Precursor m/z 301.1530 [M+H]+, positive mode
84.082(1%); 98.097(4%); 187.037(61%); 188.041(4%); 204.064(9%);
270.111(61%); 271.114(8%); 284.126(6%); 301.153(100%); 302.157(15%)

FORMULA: C15H19F3N2O
PRECURSOR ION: C15H20F3N2O+
SMILES: Cc1ccc(C(=O)N(C)C2(CN)CCC2)cc1C(F)(F)F
INSTRUMENT: Bruker timsTOF Pro 2
COLLISION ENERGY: 20 eV
CCS: 171.9
